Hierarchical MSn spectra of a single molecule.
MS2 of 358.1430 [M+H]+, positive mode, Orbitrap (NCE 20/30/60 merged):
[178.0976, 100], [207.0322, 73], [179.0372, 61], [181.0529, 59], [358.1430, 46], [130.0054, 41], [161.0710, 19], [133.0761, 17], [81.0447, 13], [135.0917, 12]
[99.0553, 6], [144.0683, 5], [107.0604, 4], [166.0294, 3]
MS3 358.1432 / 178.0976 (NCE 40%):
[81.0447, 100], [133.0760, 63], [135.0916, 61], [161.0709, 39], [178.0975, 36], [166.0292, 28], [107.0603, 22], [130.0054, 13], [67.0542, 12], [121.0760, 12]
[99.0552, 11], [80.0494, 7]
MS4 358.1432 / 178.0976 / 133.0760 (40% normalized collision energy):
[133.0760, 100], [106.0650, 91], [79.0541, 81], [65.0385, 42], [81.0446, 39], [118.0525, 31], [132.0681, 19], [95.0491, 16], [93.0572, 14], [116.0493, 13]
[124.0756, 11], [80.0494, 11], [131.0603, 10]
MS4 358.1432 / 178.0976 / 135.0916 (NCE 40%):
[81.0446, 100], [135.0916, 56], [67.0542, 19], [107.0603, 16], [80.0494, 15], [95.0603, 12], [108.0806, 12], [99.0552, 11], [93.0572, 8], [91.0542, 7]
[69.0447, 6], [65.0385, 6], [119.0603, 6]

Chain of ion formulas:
C18H21ClN5O+, minus C9H9ClN2 gives C9H12N3O+, minus CH3NO gives C8H9N2+
C18H21ClN5O+, minus C9H9ClN2 gives C9H12N3O+, minus CHNO gives C8H11N2+
1. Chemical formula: C18H20ClN5O
2. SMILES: CCc1nc2ccc(Cl)cn2c1C(=O)N1CCCC(c2ccn[nH]2)C1
